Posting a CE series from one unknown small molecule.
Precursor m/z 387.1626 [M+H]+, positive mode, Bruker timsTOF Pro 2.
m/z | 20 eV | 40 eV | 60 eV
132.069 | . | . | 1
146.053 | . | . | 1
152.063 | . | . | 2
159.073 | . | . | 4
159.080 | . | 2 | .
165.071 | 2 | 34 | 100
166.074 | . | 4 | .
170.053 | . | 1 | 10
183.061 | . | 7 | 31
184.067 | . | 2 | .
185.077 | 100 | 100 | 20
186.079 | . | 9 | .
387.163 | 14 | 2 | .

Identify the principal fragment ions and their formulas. 185.077 C13H10F+, 183.061 C13H8F+. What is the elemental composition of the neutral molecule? C23H19FN4O. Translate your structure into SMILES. Cn1cnc(-c2ccc(C(=O)NC(c3ccccc3)c3ccc(F)cc3)cc2)n1.
